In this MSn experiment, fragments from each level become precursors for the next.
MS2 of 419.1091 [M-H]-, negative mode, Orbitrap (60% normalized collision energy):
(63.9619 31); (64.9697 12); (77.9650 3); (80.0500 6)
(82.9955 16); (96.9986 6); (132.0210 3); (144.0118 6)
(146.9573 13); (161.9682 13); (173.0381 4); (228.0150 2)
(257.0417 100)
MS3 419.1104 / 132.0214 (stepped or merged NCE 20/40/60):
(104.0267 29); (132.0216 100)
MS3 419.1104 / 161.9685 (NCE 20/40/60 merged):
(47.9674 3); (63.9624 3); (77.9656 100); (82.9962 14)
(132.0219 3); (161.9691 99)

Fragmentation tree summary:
C20H23N2O4S2-, minus C12H19N2O2S2 gives C8H4O2-
C20H23N2O4S2-, minus C16H19NO2 gives C4H4NO2S2-
FORMULA: C20H24N2O4S2
SMILES: CCOc1ccc(CC(=O)N2CC3CC2CC3NS(=O)(=O)c2cccs2)cc1
